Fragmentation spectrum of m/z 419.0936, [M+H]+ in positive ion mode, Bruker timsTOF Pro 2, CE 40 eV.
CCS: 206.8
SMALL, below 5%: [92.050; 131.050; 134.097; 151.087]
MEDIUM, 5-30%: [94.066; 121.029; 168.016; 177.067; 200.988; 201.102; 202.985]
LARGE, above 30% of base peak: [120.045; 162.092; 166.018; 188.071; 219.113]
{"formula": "C21H20Cl2N2O3", "smiles": "CN(C(=O)c1ccc(NC(=O)C2CC2)cc1)C1c2cc(Cl)cc(Cl)c2CC1O"}
